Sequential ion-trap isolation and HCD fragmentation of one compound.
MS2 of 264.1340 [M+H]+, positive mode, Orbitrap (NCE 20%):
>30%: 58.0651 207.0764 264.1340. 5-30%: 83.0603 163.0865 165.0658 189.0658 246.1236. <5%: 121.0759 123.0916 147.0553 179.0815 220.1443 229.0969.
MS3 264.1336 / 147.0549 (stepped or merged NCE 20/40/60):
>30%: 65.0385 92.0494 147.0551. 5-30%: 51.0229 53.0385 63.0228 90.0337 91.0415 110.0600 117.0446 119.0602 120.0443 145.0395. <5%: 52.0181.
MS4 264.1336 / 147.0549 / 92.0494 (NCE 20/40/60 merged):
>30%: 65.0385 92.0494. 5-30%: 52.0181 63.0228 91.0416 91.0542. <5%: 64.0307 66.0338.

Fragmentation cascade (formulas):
C13H18N3O3+, minus C5H11NO2 gives C8H7N2O+, minus C2HNO gives C6H6N+
What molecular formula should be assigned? C13H17N3O3
SMILES: Cn1nccc1C1C(C(=O)O)CCC(=O)N1C1CC1
Identity: 1-cyclopropyl-2-(1-methyl-1H-pyrazol-5-yl)-6-oxopiperidine-3-carboxylic acid
